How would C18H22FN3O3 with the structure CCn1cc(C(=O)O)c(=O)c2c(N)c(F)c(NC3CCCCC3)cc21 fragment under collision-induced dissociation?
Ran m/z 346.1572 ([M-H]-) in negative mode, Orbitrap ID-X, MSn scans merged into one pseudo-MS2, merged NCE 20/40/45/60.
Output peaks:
above 30% of base peak | 197.0591 [C11H7N3O-], 210.0669 [C12H8N3O-], 346.1555 [C18H21FN3O3-]
5-30% | 118.0172, 145.0294, 146.0608, 172.0402, 191.0495, 196.0515 [C11H6N3O-], 201.9960, 230.0729, 244.0883, 272.1183, 274.1352, 302.1663 [C17H21FN3O-]
